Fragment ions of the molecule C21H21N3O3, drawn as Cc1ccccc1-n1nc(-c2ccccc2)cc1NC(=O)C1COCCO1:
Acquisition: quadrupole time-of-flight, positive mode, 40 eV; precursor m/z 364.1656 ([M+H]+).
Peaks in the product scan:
strong (>30%): 250.134 [C16H16N3+] 276.114 [C17H14N3O+] 336.172 [C20H22N3O2+]
medium (5-30%): 147.092 209.108 233.108 [C16H13N2+] 274.134 [C18H16N3+] 364.167 [C21H22N3O3+]
weak (<5%): 87.045 [C4H7O2+] 103.055 104.050 106.066 120.082 132.069 148.088 171.092 262.134 [C17H16N3+]
